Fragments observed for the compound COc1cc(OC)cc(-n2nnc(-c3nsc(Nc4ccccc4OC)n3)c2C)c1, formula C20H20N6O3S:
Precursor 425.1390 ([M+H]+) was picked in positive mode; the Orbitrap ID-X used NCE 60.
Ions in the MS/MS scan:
strong (>30%): 166.020 201.066 216.089
medium (5-30%): 94.065 95.049 173.071 181.043 187.050 202.074 208.043 215.082 339.091
